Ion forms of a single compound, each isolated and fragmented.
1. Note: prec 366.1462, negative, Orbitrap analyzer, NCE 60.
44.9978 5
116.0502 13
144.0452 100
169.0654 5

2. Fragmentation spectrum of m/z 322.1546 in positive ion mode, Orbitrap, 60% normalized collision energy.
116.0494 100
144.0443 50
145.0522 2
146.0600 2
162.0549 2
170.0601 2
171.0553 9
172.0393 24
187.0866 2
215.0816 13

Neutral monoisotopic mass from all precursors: 321.1480 from 366.1462 as [M+HCOO]-, 321.1473 from 322.1546 as [M+H]+.
formula: C19H19N3O2
fragments: from the [M+HCOO]- precursor, 144.0452 C9H6NO-; 116.0502 C8H6N-
smiles: CN(CCNC(=O)c1cc(=O)[nH]c2ccccc12)c1ccccc1
